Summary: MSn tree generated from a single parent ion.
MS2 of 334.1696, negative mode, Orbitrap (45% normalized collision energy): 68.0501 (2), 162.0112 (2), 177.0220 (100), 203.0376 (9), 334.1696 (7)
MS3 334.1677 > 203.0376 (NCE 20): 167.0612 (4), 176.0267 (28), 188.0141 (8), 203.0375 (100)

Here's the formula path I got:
C18H25ClN3O- -(C7H17NO)-> C11H8ClN2-
ADDUCT	[M-H]-
FORMULA	C18H26ClN3O
SMILES	c12ccc(Cl)cc1nccc2NC(C)CCCN(CC)CCO
NAME	Hydroxychloroquine
